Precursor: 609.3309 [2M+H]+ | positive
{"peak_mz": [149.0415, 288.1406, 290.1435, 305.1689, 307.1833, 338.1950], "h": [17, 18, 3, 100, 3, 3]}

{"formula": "C17H24N2OS", "smiles": "NCCC1CCCCN1C(=O)C1CCSc2ccccc21", "instrument": "Bruker timsTOF Pro 2", "collision_energy": "stepped 20/40/60 eV", "ccs": "237.8"}
